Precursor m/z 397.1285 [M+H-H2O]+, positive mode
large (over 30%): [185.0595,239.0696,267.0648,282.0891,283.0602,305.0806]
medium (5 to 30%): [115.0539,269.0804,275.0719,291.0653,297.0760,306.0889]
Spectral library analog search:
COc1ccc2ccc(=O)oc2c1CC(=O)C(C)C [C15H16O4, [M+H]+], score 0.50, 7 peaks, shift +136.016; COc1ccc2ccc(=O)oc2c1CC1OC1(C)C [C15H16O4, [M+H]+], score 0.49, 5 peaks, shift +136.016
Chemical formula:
C22H22O8
Neutral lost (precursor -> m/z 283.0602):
C6H10O2
Class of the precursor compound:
Lignan lactones / Podophyllotoxins
Metabolite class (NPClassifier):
Shikimates and Phenylpropanoids; Lignans; Arylnaphthalene and aryltetralin lignans
Record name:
(-)-epipodophyllotoxin
Predicted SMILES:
COc1cc(C2c3cc4c(cc3C(O)C3COC(=O)C23)OCO4)cc(OC)c1OC
Instrument:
Orbitrap ID-X
Which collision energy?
NCE 60%
